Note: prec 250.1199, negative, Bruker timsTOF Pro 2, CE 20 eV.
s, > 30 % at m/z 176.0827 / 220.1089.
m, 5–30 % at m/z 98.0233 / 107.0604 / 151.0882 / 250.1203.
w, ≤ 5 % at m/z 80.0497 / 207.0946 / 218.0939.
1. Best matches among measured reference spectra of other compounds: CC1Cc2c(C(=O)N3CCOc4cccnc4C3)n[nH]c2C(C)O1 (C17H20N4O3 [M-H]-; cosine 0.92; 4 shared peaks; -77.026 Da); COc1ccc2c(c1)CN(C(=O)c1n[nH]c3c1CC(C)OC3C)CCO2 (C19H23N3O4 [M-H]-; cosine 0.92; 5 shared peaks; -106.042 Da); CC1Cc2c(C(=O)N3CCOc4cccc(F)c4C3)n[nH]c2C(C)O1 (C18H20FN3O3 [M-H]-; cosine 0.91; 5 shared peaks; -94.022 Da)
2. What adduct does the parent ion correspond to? [M-H]-
3. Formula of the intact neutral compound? C12H17N3O3
4. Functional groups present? amide; pyrazole
5. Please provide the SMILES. CC1Cc2c(C(=O)NC3COC3)n[nH]c2C(C)O1
6. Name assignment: rac-(5R,7S)-5,7-dimethyl-N-(oxetan-3-yl)-1H,4H,5H,7H-pyrano[3,4-c]pyrazole-3-carboxamide
